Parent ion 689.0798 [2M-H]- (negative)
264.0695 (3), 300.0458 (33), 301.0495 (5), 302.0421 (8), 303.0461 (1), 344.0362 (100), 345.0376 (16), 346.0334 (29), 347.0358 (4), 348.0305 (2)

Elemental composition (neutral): C14H16ClNO5S
How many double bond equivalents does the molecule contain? 7
Can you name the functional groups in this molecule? carboxylic acid, sulfonamide, benzene ring, aryl chloride
Report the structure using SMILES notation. O=C(O)c1ccc(S(=O)(=O)NC2CCOC2C2CC2)cc1Cl
Which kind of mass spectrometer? Bruker timsTOF Pro 2
Which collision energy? 20 eV
Collision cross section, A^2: 255.7
